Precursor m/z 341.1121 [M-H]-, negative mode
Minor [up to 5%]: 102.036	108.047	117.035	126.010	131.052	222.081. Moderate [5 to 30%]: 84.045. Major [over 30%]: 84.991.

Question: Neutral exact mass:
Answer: 342.1191
Question: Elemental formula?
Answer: C16H17F3N2O3
Question: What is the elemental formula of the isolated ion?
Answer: C16H16F3N2O3-
Question: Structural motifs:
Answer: amide, lactam, benzene ring, trifluoromethyl
Question: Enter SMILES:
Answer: C1CCC(=O)N1CC(=O)NC1(c2cccc(OC(F)(F)F)c2)CC1
Question: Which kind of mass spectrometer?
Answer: Bruker timsTOF Pro 2
Question: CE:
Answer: 60 eV
Question: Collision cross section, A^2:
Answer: 178.4
